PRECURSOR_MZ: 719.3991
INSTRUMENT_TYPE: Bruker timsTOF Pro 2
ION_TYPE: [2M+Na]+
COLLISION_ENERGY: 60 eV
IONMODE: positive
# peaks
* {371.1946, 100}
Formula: C19H28N2O4
